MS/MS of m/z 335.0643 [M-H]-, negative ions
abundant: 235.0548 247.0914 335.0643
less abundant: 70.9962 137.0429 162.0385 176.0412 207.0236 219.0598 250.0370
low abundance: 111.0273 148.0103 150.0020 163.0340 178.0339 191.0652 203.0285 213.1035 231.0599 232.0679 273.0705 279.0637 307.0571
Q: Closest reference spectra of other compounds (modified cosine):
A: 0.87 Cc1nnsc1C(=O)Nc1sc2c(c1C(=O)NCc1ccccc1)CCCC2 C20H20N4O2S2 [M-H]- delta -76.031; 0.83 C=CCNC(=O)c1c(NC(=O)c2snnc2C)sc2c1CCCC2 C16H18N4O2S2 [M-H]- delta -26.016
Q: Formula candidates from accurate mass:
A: C14H16N4O2S2 (+0.3 ppm), C14H11ClF2N6 (+4.2 ppm), C13H12F4N2O4 (-5.2 ppm); 110 CHNOPSFCl formulas within 10 ppm
Q: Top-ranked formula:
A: C14H16N4O2S2
Q: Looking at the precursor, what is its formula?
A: C14H15N4O2S2-
Q: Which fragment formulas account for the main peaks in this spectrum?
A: 235.0548 C11H11N2O2S-, 219.0598 C11H11N2OS-, 207.0236 C9H7N2O2S-, 176.0412 C9H8N2S-, 162.0385 C9H8NS-, 137.0429 C8H9S-
Q: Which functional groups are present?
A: amide; thiophene
Q: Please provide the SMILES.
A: CNC(=O)c1c(NC(=O)c2snnc2C)sc2c1CCCC2
Q: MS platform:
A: Bruker timsTOF Pro 2
Q: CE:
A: 20/40/60 eV combined
Q: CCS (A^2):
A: 176.4
